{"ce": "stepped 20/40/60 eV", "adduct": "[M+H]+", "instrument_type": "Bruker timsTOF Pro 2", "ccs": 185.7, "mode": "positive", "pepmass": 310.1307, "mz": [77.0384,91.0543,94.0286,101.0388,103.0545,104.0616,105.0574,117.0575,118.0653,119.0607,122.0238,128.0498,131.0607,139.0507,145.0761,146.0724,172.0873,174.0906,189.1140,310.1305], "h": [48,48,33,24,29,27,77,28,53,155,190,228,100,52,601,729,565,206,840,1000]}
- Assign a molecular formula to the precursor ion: C16H16N5O2+
- Major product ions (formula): 189.1140 C10H13N4+; 172.0873 C10H10N3+; 146.0724 C8H8N3+; 131.0607 C8H7N2+; 128.0498 C9H6N+; 122.0238 C6H4NO2+; 119.0607 C7H7N2+; 118.0653 C8H8N+
- What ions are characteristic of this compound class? 91.0543 = benzyl/tropylium; 77.0384 = phenyl
- What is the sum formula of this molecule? C16H15N5O2
- Report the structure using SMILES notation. CC(NC(=O)c1cccnc1O)c1ccc(-n2cncn2)cc1
- Structure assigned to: 2-hydroxy-N-{1-[4-(1H-1,2,4-triazol-1-yl)phenyl]ethyl}pyridine-3-carboxamide
